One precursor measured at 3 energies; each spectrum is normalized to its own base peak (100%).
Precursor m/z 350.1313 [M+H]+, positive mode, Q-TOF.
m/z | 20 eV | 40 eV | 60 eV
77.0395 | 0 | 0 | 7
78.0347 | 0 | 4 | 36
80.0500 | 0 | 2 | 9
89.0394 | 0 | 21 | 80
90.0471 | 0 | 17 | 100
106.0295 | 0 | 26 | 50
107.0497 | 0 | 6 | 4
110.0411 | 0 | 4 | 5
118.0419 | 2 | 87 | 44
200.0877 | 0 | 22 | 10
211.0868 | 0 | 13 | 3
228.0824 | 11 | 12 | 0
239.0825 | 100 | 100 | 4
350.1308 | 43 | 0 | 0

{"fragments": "239.0825 C14H11N2O2+; 228.0824 C14H11FNO+; 211.0868 C13H11N2O+; 200.0877 C13H11FN+", "formula": "C20H16FN3O2", "name": "N-({4-[(4-fluorophenyl)carbamoyl]phenyl}methyl)pyridine-4-carboxamide", "smiles": "O=C(NCc1ccc(C(=O)Nc2ccc(F)cc2)cc1)c1ccncc1"}
